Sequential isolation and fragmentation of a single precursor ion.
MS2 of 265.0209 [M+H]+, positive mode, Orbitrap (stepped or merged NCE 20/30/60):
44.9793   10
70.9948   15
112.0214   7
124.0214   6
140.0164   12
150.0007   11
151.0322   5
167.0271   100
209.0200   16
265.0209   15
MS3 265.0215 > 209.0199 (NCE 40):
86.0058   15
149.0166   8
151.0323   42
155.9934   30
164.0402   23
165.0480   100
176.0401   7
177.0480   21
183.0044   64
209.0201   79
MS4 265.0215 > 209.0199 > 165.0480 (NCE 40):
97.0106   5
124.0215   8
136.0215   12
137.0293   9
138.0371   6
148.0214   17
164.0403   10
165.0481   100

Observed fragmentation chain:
C10H9N4OS2+ -(CN2O)-> C9H9N2S2+ -(CS)-> C8H9N2S+
formula	C10H8N4OS2
smiles	Cc1csc2c(=O)n(Cc3csnn3)cnc12
